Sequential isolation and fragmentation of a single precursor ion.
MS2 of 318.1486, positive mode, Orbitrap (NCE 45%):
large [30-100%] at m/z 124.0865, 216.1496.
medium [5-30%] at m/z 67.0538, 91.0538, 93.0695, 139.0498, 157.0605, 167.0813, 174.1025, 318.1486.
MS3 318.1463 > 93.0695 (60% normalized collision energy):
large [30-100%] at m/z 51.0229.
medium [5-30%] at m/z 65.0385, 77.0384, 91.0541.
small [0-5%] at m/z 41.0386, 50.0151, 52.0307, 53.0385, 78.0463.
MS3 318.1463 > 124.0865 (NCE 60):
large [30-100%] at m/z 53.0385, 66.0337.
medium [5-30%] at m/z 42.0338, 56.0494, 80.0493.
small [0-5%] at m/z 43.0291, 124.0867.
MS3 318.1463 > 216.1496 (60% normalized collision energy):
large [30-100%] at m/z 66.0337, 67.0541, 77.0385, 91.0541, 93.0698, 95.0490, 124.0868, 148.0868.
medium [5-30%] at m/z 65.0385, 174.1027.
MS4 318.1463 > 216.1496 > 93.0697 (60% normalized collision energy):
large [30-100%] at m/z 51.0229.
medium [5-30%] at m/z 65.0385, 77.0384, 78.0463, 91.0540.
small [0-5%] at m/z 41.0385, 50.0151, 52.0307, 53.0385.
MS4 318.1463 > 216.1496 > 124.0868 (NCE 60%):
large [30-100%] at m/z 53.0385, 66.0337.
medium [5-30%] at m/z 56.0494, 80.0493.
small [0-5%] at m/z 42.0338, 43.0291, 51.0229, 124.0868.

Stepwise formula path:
C16H21ClN5+ -(C9H12ClN5)-> C7H9+
C16H21ClN5+ -(C10H11ClN2)-> C6H10N3+
C16H21ClN5+ -(C3H3ClN2)-> C13H18N3+ -(C6H9N3)-> C7H9+
C16H21ClN5+ -(C3H3ClN2)-> C13H18N3+ -(C7H8)-> C6H10N3+
Precursor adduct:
[M+H]+
Which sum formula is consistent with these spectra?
C16H20ClN5
Molecular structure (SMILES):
Cc1ncnc(N2C3CCC2CC(n2cc(Cl)cn2)C3)c1C
